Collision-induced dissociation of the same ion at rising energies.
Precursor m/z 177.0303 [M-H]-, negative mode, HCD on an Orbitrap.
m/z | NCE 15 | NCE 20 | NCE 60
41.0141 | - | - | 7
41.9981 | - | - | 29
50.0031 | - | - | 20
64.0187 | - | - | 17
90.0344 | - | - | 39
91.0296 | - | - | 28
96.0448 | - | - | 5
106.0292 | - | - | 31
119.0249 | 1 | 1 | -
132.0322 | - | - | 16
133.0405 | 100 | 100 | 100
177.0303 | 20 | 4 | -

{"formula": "C8H6N2O3", "smiles": "O=C1Cc2c(C(=O)O)ccnc2N1"}
